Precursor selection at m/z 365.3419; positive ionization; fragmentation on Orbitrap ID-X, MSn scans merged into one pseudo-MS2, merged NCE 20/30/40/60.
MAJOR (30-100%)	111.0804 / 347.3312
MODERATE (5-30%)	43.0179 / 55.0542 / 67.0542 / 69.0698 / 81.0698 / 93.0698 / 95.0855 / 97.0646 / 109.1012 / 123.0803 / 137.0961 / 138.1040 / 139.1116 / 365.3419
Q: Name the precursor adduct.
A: [M+H]+
Q: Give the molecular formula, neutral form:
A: C24H44O2
Q: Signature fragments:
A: 69.0698 = prenyl cation
Q: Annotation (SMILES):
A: CC1=C(CCCCCCCCCCCCCCCO)C(C)(C)CCC1=O
Q: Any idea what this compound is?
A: tCFA15
